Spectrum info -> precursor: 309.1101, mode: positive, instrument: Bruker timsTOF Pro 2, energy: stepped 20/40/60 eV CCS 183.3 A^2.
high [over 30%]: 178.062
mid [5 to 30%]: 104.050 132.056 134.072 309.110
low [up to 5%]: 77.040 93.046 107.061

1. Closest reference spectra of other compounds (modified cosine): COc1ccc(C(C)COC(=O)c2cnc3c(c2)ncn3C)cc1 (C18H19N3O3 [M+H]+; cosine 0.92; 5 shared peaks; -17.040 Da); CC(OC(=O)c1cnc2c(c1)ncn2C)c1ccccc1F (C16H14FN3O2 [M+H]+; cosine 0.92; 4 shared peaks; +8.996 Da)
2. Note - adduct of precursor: [M+H]+
3. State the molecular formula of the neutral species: C15H12N6O2
4. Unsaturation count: 13
5. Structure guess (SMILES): Cn1cnc2cc(C(=O)OCc3ccc4[nH]nnc4c3)cnc21
